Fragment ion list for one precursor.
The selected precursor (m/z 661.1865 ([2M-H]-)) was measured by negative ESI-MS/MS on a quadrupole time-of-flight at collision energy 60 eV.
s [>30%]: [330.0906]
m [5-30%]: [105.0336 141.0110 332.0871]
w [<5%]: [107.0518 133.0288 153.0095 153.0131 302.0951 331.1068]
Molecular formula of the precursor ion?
C36H35Cl2N2O6-
Provide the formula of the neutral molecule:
C18H18ClNO3
Propose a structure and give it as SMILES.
O=C(Cc1ccc(O)cc1)N1CCOC(c2ccc(Cl)cc2)C1
